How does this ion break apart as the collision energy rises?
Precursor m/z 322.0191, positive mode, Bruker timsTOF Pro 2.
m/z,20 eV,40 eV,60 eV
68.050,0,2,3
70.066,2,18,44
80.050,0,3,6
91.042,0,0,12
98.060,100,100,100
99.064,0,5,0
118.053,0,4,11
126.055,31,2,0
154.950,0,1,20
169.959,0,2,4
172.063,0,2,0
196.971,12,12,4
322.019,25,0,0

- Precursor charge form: [M+H]+
- Main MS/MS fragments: 196.971 C7H6BrN2+; 154.950 C6H4Br+; 118.053 C7H6N2+; 98.060 C5H8NO+; 70.066 C4H8N+
- Write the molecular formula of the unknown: C13H12BrN3O2
- Connectivity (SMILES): C1(=O)CC(c2nc(-c3ccccc3Br)no2)CN1C
